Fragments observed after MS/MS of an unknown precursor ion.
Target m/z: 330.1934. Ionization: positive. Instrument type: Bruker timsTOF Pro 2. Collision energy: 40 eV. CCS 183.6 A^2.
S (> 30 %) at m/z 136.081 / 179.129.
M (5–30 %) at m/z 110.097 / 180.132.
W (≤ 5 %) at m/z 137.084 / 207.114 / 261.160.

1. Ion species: [M+H]+
2. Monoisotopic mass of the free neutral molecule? 329.1852
3. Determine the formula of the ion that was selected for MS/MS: C17H24N5O2+
4. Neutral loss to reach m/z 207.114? C6H9N3
5. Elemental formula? C17H23N5O2
6. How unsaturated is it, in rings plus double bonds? 9
7. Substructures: amide, methoxy, tertiary amine, benzene ring, piperidine
8. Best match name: N-(4-methoxyphenyl)-2-{3-[(1H-1,2,4-triazol-1-yl)methyl]piperidin-1-yl}acetamide
9. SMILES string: COc1ccc(NC(=O)CN2CCCC(Cn3cncn3)C2)cc1
